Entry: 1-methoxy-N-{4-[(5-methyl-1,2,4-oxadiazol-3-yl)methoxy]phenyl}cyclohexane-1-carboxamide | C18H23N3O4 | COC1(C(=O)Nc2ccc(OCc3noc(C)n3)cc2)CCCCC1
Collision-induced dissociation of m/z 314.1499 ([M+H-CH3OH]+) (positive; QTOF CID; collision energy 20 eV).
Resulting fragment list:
81.0698:29; 109.0655:43; 164.1024:29; 190.0613:21; 206.0967:20; 242.1282:21; 272.1395:100; 314.1499:74
CCS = 181.6
